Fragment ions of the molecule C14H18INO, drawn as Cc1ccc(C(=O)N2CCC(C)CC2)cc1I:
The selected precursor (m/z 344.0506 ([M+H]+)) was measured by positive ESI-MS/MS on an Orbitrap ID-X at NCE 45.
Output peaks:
{55.0541, 0.10} (C4H7+)
{83.0852, 0.05} (C6H11+)
{90.0461, 0.03} (C7H6+)
{126.0910, 0.05} (C7H12NO+)
{216.1381, 0.03} (C14H18NO+)
{244.9458, 1.00} (C8H6IO+)
{344.0500, 0.14} (C14H19INO+)
